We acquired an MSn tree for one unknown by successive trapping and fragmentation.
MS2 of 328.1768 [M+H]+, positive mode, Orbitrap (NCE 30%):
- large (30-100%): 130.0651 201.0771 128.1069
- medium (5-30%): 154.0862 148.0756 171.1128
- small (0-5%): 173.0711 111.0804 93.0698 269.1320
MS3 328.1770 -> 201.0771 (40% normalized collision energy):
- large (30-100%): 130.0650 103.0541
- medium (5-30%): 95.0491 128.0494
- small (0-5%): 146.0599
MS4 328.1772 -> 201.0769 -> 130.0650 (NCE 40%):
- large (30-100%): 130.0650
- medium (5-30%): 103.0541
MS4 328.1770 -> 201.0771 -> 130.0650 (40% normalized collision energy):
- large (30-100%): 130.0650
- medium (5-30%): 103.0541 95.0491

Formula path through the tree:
C17H22N5O2+ -(C7H13NO)-> C10H9N4O+
Formula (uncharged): C17H21N5O2. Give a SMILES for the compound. O=C(NCc1cn(-c2ccccc2)nn1)N1CCC2(CCOC2)C1.
